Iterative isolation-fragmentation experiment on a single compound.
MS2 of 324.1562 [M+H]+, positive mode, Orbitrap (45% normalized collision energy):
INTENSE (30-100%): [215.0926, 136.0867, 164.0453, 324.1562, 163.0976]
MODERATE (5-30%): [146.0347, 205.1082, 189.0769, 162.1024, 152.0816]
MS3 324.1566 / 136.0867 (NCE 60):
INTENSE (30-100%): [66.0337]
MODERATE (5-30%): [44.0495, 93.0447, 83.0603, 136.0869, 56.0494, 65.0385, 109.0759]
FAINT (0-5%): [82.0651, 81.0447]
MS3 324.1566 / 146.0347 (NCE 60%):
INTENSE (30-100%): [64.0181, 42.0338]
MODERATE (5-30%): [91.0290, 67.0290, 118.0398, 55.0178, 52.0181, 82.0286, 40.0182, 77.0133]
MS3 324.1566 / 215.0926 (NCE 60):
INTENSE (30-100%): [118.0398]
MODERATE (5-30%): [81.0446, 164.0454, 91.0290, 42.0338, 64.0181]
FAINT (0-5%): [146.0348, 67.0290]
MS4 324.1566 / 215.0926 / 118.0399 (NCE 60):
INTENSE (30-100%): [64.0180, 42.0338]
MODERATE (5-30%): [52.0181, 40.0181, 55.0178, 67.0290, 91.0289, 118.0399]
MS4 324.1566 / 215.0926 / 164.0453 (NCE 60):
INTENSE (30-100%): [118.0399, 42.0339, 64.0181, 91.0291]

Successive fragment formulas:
C16H18N7O+, minus C9H8N4O gives C7H10N3+
C16H18N7O+, minus C9H14N4 gives C7H4N3O+
C16H18N7O+, minus C5H7N3 gives C11H11N4O+, minus C5H7NO gives C6H4N3+
formula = C16H17N7O
smiles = Cc1cncnc1N1CCN(C(=O)c2ccc3nccn3n2)CC1
